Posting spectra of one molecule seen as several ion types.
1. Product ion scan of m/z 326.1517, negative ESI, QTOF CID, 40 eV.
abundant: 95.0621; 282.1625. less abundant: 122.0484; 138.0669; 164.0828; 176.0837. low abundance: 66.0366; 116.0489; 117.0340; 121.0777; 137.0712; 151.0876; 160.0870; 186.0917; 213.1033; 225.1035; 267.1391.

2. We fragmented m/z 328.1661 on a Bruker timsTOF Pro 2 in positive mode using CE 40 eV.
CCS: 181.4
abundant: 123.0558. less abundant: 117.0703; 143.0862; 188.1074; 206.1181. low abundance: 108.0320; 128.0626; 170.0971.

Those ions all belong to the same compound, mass 327.1590 from 326.1517 as [M-H]-, 327.1588 from 328.1661 as [M+H]+.
formula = C18H21N3O3
fragments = from the [M-H]- precursor, 282.1625 C17H20N3O-; 176.0837 C9H10N3O-; 164.0828 C8H10N3O-; 138.0669 C6H8N3O-; 95.0621 C5H7N2-
smiles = CCc1cc(C(=O)N2CCC(c3ccccc3C(=O)O)CC2)n[nH]1
